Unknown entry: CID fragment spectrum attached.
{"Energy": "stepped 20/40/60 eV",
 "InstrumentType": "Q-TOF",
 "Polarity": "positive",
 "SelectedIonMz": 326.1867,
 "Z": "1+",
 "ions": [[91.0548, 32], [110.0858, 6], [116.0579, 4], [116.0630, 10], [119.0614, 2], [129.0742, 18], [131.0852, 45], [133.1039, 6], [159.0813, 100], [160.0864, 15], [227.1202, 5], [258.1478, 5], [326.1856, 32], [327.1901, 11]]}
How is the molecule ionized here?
[M+H]+
Neutral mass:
325.1790
Identify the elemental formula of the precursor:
C19H24N3O2+
Which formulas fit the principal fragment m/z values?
159.0813 C11H11O+; 131.0852 C10H11+; 91.0548 C7H7+
What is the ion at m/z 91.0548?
C7H7+
Neutral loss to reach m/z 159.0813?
C8H13N3O
List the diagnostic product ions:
91.0548 = benzyl/tropylium
Which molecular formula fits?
C19H23N3O2
How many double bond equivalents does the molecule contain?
10
Q: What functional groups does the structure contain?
amide, methoxy, benzene ring, pyrrolidine, imidazole
What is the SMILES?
COC1CC(c2ncc[nH]2)N(C(=O)c2cccc3c2CCCC3)C1
